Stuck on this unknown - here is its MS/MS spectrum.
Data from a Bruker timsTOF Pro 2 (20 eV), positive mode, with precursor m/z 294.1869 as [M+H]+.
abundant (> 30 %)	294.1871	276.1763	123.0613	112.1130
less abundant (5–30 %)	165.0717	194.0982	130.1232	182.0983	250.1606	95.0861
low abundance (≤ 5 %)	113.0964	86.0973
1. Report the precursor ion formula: C17H25FNO2+
2. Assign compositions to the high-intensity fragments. 276.1763 C17H23FNO+; 123.0613 C8H8F+; 112.1130 C7H14N+
3. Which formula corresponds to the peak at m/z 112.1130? C7H14N+
4. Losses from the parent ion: H2O (water) to 276.1763
5. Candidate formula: C17H24FNO2
6. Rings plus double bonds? 6
7. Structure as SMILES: CC1CC(CNC(=O)CC(C)c2ccc(F)cc2)C(C)O1
